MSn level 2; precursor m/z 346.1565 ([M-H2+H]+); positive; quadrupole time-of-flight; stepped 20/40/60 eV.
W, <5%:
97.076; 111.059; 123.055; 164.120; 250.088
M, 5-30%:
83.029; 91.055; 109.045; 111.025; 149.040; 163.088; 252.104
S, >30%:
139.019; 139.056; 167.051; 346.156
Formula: C18H22FN3O3
Smiles: CCOc1c(F)cccc1C(=O)NC1CCOC1c1cnn(C)c1C
